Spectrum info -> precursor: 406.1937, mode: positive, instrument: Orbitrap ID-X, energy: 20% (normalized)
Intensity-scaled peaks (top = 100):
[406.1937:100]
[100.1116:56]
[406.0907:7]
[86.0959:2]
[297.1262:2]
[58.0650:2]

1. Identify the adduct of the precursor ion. [M+H]+
2. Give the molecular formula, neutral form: C26H28ClNO
3. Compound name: Enclomiphene
4. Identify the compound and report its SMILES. CCN(CC)CCOc1ccc(C(=C(Cl)c2ccccc2)c2ccccc2)cc1
